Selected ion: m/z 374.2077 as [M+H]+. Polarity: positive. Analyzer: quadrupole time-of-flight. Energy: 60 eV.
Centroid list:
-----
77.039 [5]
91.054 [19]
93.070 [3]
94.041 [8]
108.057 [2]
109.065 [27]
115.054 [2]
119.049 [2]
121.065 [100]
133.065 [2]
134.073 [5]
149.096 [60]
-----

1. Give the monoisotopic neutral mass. 373.2002
2. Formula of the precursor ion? C20H28N3O4+
3. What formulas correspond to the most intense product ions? 149.096 C10H13O+; 134.073 C7H8N3+; 109.065 C7H9O+; 91.054 C7H7+; 77.039 C6H5+
4. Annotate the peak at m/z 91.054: C7H7+
5. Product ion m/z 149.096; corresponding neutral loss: C10H15N3O3
6. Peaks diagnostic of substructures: 77.039 = phenyl
7. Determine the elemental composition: C20H27N3O4
8. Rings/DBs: 9
9. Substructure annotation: amide; methoxy; benzene ring; morpholine
10. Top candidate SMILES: c1cc(OC)ccc1C(C)(C)C(=O)N1CCOC(c2noc(C(C)C)n2)C1
11. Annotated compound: 2-(4-methoxyphenyl)-2-methyl-1-{2-[5-(propan-2-yl)-1,2,4-oxadiazol-3-yl]morpholin-4-yl}propan-1-one
